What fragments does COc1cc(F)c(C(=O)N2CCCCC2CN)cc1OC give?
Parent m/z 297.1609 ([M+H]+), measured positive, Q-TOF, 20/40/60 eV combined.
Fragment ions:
质荷比,相对强度 [%]
183.046,100
297.162,81
280.135,53
140.027,14
98.097,9
139.020,8
112.032,8
155.051,6
77.039,5
84.038,4
264.104,3
95.030,3
